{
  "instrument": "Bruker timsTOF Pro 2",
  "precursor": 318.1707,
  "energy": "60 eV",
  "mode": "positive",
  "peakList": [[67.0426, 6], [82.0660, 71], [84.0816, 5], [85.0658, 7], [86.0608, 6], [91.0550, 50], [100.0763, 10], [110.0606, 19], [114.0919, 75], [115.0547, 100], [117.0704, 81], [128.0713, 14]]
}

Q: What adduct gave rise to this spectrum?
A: [M+H]+
Q: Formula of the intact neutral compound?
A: C18H23NO4
Q: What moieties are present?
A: carboxylic acid, amide, methoxy, benzene ring, pyrrolidine
Q: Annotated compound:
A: 2-(methoxymethyl)-1-(5-phenylpent-4-enoyl)pyrrolidine-2-carboxylic acid
Q: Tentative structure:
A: COCC1(C(=O)O)CCCN1C(=O)CCC=Cc1ccccc1
